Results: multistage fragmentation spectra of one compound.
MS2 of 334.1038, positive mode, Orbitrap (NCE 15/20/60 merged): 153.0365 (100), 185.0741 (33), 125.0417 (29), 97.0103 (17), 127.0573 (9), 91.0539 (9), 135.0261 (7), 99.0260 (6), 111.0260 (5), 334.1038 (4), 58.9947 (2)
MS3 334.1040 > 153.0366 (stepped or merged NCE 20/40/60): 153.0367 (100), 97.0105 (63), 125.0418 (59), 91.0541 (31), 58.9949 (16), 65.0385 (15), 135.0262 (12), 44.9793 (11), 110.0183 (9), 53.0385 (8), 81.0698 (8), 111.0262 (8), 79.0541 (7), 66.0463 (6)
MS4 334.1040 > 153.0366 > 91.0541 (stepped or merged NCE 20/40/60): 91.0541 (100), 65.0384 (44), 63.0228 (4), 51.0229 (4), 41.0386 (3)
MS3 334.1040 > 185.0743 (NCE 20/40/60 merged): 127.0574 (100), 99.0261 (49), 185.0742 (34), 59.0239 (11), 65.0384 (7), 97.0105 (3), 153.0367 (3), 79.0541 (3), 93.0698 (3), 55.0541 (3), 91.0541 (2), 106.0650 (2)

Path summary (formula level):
C16H20N3OS2+ -(C8H11N3S)-> C8H9OS+ -(CH2OS)-> C7H7+
C16H20N3OS2+ -(C8H7NS)-> C8H13N2OS+
1. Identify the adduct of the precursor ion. [M+H]+
2. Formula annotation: C16H19N3OS2
3. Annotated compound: N-benzyl-2-[(4-ethyl-5-methyl-3-thienyl)carbonyl]hydrazinecarbothioamide
4. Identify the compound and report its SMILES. CCc1c(C(=O)NNC(=S)NCc2ccccc2)csc1C
